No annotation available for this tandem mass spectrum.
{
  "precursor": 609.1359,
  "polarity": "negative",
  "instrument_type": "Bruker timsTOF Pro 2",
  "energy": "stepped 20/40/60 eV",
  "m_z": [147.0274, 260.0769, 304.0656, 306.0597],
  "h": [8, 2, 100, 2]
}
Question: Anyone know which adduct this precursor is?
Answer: [2M-H]-
Question: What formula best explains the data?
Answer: C15H15NO4S
Question: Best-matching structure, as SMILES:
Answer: Cc1c(C(=O)N2CCOC(C(=O)O)C2)sc2ccccc12
